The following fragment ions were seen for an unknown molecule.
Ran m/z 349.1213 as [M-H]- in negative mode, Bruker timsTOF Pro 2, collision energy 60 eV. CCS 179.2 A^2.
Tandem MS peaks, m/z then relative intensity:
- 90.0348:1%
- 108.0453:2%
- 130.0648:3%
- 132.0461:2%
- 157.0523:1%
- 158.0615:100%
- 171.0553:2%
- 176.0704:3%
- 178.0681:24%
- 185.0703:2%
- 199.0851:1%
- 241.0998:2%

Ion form [M-H]-; neutral M computed as 349.1213 + 1.0073 = 350.1286.
formula_candidates=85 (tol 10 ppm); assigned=C17H19FN2O5; error=+2.2 ppm; rdbe=9
Which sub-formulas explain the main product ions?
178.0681 C10H9FNO-, loss of C7H9NO4
158.0615 C10H8NO-, loss of C7H10FNO4
130.0648 C9H8N-, loss of C8H10FNO5
Possible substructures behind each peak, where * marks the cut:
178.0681 *c1cc(N2CCCC2=O)ccc1F
158.0615 *c1ccc(N2CCCC2=O)cc1*
Best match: O=C(O)CC1CN(C(=O)c2cc(N3CCCC3=O)ccc2F)CCO1 [C17H19FN2O5]
